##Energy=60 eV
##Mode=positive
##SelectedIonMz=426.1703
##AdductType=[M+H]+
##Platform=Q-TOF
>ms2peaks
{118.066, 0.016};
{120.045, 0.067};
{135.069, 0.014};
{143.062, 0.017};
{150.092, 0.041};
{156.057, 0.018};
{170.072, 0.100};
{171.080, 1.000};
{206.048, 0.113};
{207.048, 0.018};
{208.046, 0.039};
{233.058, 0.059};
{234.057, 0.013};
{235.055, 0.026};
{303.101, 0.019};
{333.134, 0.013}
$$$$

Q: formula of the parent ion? C22H25ClN5O2+
Label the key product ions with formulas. 206.048 C10H9ClN3+, 170.072 C10H8N3+, 120.045 C7H6NO+
Seeing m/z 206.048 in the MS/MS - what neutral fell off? C12H16N2O2
What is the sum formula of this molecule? C22H24ClN5O2
List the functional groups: amide; methoxy; aniline nitrogen; benzene ring; pyridine; piperazine; pyrazole
What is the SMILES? COc1ccccc1N1CCN(C(=O)c2nc(-n3nc(C)cc3C)ccc2Cl)CC1
